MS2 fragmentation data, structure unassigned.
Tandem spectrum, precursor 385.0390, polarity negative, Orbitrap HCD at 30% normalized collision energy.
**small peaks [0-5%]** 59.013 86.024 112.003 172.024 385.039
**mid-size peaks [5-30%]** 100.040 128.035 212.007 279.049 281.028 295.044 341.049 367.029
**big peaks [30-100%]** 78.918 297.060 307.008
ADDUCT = [M-H]-
FORMULA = C15H19BrN2O5
GROUPS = carboxylic acid, amide, tertiary amine, benzene ring, aryl bromide
SMILES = c1(Br)c(C)cc(C)c(NC(=O)CN(CC(=O)O)CC(=O)O)c1C
NAME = Mebrofenin
